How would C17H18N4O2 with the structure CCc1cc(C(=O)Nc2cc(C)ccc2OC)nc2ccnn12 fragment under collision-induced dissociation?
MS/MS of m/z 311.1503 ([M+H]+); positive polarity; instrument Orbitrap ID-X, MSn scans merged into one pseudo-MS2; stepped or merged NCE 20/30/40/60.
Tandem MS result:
(53.0385,15)
(84.0555,19)
(91.0541,13)
(94.0397,21)
(118.0411,38)
(160.0754,7)
(160.0868,17)
(164.0817,67)
(192.0766,23)
(220.0872,6)
(252.1133,11)
(278.1161,9)
(279.1241,69)
(293.1397,100)
(311.1500,42)
